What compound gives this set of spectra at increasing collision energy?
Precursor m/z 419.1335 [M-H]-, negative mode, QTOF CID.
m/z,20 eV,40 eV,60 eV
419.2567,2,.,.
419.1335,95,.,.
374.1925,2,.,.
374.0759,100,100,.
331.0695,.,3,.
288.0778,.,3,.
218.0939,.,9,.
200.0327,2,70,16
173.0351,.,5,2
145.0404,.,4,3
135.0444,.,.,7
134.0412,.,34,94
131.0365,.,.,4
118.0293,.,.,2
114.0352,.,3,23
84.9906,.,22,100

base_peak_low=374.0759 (C18H11F3N3O3-); base_peak_high=84.9906 (CF3O-)
Which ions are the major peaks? 374.0759 C18H11F3N3O3-, 200.0327 C9H5F3NO-, 114.0352 C8H4N-, 84.9906 CF3O-
Molecular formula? C20H19F3N4O3
Enter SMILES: CN(C)C(=O)Nc1cccc(CNC(=O)c2cc3c(OC(F)(F)F)cccc3[nH]2)c1
